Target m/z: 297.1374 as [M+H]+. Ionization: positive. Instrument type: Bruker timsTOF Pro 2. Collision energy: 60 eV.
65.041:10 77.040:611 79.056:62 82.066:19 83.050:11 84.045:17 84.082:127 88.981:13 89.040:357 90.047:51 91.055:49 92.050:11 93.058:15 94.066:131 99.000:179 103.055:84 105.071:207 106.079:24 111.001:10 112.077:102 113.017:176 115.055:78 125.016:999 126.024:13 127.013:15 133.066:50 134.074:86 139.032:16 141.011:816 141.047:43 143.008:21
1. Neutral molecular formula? C15H21ClN2O2
2. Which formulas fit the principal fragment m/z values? 141.011 C7H6ClO+; 125.016 C7H6Cl+; 105.071 C8H9+; 89.040 C7H5+; 77.040 C6H5+
3. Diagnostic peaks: 125.016 = chlorobenzyl; 84.082 = tetrahydropyridinium (piperidine type); 77.040 = phenyl
4. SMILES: CCOc1cc(Cl)ccc1CNC(=O)C1CCNCC1
